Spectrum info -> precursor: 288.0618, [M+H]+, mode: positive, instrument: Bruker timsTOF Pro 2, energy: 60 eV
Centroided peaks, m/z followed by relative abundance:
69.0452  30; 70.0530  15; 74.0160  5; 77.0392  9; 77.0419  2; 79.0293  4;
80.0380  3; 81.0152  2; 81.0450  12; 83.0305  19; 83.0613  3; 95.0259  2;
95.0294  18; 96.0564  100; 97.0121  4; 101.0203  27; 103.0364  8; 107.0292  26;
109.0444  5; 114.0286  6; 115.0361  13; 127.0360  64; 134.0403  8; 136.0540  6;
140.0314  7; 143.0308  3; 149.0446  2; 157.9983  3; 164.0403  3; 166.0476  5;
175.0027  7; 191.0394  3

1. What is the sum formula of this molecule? C11H11F2N3O2S
2. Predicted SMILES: Cc1cc(F)c(S(=O)(=O)Nc2c[nH]nc2C)cc1F
3. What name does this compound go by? 2,5-difluoro-4-methyl-N-(3-methyl-1H-pyrazol-4-yl)benzene-1-sulfonamide
